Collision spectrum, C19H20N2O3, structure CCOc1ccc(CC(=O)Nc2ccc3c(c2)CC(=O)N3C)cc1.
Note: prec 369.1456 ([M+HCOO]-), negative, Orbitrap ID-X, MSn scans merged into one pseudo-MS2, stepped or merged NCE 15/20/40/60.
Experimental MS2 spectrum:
41.9984 / 6 (CNO-), 44.9976 / 27, 106.0423 / 71 (C7H6O-), 132.0215 / 5 (C8H4O2-)
145.0407 / 5 (C8H5N2O-), 146.0485 / 25 (C8H6N2O-), 160.0641 / 8 (C9H8N2O-), 161.0719 / 100 (C9H9N2O-)
172.0277 / 9 (C9H4N2O2-), 187.0510 / 69 (C10H7N2O2-), 323.1401 / 95 (C19H19N2O3-)
